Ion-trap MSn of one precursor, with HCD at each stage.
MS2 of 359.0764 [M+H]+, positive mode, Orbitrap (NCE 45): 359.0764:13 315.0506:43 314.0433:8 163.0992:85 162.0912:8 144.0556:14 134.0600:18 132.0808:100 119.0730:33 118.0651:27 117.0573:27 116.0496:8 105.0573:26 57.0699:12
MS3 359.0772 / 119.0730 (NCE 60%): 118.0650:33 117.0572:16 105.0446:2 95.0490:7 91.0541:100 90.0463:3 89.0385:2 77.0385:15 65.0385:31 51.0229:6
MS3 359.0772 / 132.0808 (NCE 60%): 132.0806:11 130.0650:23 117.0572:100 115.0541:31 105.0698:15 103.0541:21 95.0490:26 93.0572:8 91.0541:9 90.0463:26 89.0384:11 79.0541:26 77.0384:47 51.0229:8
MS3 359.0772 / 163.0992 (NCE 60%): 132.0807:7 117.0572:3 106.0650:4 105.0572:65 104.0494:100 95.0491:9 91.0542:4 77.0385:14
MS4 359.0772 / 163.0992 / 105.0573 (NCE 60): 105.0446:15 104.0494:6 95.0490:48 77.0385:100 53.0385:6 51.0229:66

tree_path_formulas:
C16H15ClF3N2O2+, minus C8H6ClF3NO2 gives C8H9N+
C16H15ClF3N2O2+, minus C7H5ClF3NO2 gives C9H10N+
C16H15ClF3N2O2+, minus C6H2ClF3NO gives C10H13NO+, minus C3H6O gives C7H7N+
- Formula: C16H14ClF3N2O2
- Resolved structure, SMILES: FC(F)(F)c1cnc(Oc2ccc(N3CCOCC3)cc2)c(Cl)c1
